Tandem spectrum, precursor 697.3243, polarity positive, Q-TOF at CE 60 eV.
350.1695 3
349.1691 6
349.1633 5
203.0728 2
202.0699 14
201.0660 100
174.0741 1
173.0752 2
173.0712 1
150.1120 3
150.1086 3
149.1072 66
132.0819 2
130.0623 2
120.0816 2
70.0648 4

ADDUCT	[2M+H]+
NEUTRAL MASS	348.1586
FORMULA	C20H20N4O2
PRECURSOR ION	C40H41N8O4+
FRAGMENTS	201.0660 C11H9N2O2+, 149.1072 C9H13N2+, 70.0648 C4H8N+
SMILES	O=C(CCc1nc2ccccc2c(=O)[nH]1)N1CCCC1c1ccncc1
